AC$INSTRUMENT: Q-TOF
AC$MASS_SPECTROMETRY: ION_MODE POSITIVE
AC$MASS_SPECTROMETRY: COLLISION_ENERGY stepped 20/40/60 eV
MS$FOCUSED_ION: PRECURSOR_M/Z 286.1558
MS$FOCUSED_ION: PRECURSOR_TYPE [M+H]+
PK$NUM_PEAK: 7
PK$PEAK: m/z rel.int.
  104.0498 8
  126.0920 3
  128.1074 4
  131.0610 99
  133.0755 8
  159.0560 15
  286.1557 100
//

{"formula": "C16H19N3O2", "name": "1-[(4aR,7aS)-octahydrocyclopenta[b][1,4]oxazin-4-yl]-2-{1H-pyrrolo[2,3-b]pyridin-3-yl}ethan-1-one", "smiles": "C(=O)(Cc1c[nH]c2ncccc12)N1CCOC2CCCC21"}
